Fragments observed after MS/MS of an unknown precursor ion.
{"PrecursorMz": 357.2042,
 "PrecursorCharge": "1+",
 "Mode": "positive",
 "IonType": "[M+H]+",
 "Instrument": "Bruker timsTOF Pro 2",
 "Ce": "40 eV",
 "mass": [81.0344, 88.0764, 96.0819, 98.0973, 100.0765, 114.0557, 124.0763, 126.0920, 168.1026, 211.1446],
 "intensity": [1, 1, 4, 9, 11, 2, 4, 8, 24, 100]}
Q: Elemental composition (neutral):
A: C18H24N6O2
Q: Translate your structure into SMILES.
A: O=C(C1CCCN(Cc2nnnn2-c2ccccc2)C1)N1CCOCC1
